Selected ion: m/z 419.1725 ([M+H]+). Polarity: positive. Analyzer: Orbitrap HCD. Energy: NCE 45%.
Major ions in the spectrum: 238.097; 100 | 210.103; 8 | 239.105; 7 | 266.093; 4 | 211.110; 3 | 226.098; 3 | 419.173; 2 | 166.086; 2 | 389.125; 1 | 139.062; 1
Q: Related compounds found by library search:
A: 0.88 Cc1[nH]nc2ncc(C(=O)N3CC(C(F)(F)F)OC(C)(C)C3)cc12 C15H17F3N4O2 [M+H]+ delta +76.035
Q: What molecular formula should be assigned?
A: C23H22N4O4
Q: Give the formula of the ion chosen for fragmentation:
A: C23H23N4O4+
Q: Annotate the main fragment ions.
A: 266.093 C15H12N3O2+; 238.097 C14H12N3O+; 210.103 C13H12N3+
Q: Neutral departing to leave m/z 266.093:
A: C8H11NO2
Q: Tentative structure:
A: COc1ccc(OC)c(NC(=O)Cn2c(=O)n(-c3ccc(C)cc3)c3ncccc32)c1
Q: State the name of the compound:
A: N-(2,5-DIMETHOXYPHENYL)-2-[3-(4-METHYLPHENYL)-2-OXO-1H,2H,3H-IMIDAZO[4,5-B]PYRIDIN-1-YL]ACETAMIDE
